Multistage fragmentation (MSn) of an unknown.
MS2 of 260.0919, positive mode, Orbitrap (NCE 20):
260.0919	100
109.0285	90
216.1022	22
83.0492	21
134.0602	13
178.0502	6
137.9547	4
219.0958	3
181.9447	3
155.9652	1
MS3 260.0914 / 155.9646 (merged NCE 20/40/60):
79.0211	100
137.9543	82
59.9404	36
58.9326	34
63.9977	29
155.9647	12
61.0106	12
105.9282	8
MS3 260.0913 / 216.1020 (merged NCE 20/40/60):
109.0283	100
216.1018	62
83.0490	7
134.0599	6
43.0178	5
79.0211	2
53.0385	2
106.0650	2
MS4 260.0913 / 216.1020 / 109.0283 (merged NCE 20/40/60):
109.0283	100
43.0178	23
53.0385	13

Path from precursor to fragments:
C14H14NO4+, minus CO2 gives C13H14NO2+, minus C7H9N gives C6H5O2+
ADDUCT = [M+H]+
FORMULA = C14H13NO4
SMILES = Cc1cc(NC(=O)c2ccoc2C)ccc1C(=O)O
